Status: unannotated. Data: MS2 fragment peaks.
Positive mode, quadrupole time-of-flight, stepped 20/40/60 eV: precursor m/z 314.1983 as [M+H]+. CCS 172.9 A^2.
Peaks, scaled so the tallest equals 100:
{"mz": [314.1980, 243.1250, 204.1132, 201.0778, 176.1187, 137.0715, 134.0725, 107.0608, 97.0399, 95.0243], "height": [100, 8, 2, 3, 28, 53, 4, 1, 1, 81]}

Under [M+H]+, neutral M equals 314.1983 - 1.0073 = 313.1910 Da.
Q: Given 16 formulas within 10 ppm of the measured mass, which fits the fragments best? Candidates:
C14H24FN5O2 -1.2 ppm, 93%
C9H25ClFN9 +1.5 ppm, 95%
C17H23N5O +2.4 ppm, 100%
C15H28N3O2P -2.8 ppm, 99%
C14H27N5OS -8.3 ppm, 93%
Taking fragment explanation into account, C17H23N5O ranks highest (+2.4 ppm; RDBE 9).
Which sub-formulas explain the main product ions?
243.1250 C13H15N4O+, loss of pyrrolidine (C4H9N)
201.0778 C10H9N4O+, loss of C7H15N
176.1187 C10H14N3+, loss of C7H10N2O
137.0715 C7H9N2O+, loss of C10H15N3
134.0725 C7H8N3+, loss of C10H16N2O
95.0243 C4H3N2O+, loss of C13H21N3
Fragmentation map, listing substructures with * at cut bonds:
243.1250 *c1ncccc1N(C)C(=O)c1ccn(C(C)C)n1
201.0778 *c1ncccc1N(C)C(=O)c1ccn(*)n1
176.1187 *N(C)c1cccnc1N1CCCC1
137.0715 *C(=O)c1ccn(C(C)C)n1
Final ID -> CC(C)n1ccc(C(=O)N(C)c2cccnc2N2CCCC2)n1 | C17H23N5O
